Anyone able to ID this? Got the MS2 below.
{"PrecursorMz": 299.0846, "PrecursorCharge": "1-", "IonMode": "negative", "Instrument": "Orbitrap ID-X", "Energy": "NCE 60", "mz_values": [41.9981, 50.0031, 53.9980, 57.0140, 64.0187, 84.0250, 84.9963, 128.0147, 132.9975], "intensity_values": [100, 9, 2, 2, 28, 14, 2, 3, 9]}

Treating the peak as [M-H]- leaves a neutral of 299.0846 + 1.0073 = 300.0919 Da.
Taking C13H14F2N2O4 from the 24 candidates at 5 ppm (-1.0 ppm error, RDBE 7).
Can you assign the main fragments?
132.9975 C4HF2NO2-, loss of C9H12NO2
84.0250 C4H3FN-, loss of C9H10FNO4
50.0031 C3N-, loss of C10H13F2NO4
41.9981 CNO-, loss of C12H13F2NO3; cyanate
Verdict: NC(=O)C(F)(F)C1(O)CN(C(=O)OCc2ccccc2)C1 (formula C13H14F2N2O4).
